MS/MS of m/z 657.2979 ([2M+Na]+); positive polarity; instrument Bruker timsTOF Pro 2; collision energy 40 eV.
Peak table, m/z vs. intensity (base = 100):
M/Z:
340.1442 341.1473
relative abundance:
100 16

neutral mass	317.1540
formula	C17H20FN3O2
precursor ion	C34H40F2N6NaO4+
